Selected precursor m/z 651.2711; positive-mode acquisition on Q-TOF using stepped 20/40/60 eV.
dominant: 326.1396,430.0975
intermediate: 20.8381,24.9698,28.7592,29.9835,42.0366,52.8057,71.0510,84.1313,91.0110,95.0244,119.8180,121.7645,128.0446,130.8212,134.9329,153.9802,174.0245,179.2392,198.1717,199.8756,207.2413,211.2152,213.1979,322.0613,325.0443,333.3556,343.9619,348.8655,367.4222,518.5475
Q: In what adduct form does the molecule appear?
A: [2M+H]+
Q: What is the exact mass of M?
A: 325.1314
Q: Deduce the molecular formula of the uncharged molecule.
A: C19H19NO4
Q: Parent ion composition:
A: C38H39N2O8+
Q: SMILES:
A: O(CC(=O)O)c1ccc(C(=O)N2CCCc3c(C)cccc32)cc1
